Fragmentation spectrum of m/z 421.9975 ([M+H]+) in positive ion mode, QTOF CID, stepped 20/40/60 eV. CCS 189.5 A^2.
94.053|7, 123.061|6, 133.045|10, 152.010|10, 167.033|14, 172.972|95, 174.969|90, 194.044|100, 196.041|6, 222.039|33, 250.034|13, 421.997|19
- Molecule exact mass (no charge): 420.9896
- Identify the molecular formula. C17H13BrFN3O2S
- What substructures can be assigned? amide, benzene ring, pyridine, thiazole, aryl fluoride, aryl bromide
- Proposed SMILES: Brc1cnccc1NC(=O)Cn1c(-c2ccc(F)cc2)c(C)sc1=O
- Exam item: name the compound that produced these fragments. N-(3-bromopyridin-4-yl)-2-[4-(4-fluorophenyl)-5-methyl-2-oxo-2,3-dihydro-1,3-thiazol-3-yl]acetamide
